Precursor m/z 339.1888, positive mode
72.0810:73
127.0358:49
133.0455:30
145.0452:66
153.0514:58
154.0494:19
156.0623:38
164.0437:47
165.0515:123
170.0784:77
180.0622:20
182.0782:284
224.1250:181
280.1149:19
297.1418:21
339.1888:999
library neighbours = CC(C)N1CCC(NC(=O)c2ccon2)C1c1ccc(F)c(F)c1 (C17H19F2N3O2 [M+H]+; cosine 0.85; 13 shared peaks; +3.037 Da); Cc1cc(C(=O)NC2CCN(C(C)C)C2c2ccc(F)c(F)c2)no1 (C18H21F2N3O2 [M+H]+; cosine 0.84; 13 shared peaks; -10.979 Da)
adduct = [M+H]+
formula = C18H24F2N2O2
smiles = CC(C)N1CCC(NC(=O)C2CCOC2)C1c1ccc(F)c(F)c1
name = N-[2-(3,4-difluorophenyl)-1-(propan-2-yl)pyrrolidin-3-yl]oxolane-3-carboxamide
instrument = Bruker timsTOF Pro 2
collision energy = 20/40/60 eV combined
ccs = 179.7
